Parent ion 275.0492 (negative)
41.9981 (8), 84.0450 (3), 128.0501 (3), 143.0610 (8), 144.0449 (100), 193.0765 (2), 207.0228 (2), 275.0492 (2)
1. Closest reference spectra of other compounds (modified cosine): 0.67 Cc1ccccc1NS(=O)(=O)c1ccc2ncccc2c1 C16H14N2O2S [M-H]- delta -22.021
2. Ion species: [M-H]-
3. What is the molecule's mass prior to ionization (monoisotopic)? 276.0569
4. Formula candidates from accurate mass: C13H12N2O3S (-1.4 ppm), C8H12F4N2O2S (+3.3 ppm), C14H13O4P (+4.8 ppm); 28 CHNOPSFCl formulas within 5 ppm
5. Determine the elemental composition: C13H12N2O3S
6. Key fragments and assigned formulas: 128.0501 C9H6N-, 84.0450 C4H6NO-, 41.9981 CNO-
7. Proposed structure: O=C(NS(=O)(=O)c1cccc2ncccc12)C1CC1
8. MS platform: Orbitrap ID-X
9. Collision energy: NCE 45%
